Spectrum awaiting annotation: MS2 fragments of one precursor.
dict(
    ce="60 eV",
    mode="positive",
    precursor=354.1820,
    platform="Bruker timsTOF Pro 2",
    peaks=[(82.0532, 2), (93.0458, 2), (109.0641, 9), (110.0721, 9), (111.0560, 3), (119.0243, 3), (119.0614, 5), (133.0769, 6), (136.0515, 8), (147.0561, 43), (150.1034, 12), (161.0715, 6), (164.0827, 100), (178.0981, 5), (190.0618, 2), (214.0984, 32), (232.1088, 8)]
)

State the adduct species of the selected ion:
[M+H]+
Monoisotopic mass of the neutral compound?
353.1739
Determine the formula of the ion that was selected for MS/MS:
C20H24N3O3+
Which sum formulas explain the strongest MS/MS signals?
232.1088 C12H14N3O2+, 214.0984 C12H12N3O+, 164.0827 C8H10N3O+, 150.1034 C8H12N3+, 147.0561 C8H7N2O+, 136.0515 C6H6N3O+, 110.0721 C5H8N3+, 109.0641 C7H9O+
Ion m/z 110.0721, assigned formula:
C5H8N3+
Seeing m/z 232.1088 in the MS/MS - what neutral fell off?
C8H10O
Suggest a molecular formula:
C20H23N3O3
Sum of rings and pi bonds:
11
What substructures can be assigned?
amide, benzene ring, pyridine
Can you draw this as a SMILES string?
CCC(Oc1ccccc1C)C(=O)Nc1ccc(NC(=O)C2CC2)nc1
